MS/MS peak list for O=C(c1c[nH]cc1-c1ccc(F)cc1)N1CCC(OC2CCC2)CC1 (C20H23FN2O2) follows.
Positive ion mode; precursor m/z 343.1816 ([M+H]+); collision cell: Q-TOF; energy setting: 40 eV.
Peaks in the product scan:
84.081 13
133.045 5
156.139 8
160.056 13
188.051 100
